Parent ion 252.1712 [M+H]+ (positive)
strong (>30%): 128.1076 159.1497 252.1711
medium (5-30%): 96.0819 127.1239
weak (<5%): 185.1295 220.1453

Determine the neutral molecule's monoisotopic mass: 251.1634. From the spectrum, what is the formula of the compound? C13H21N3O2. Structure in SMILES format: COC1CC(CN(C)C(=O)c2ccc[nH]2)N(C)C1. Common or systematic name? N-{[(2S,4S)-4-methoxy-1-methylpyrrolidin-2-yl]methyl}-N-methyl-1H-pyrrole-2-carboxamide. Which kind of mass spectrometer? Bruker timsTOF Pro 2. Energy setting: 20 eV. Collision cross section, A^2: 153.6.
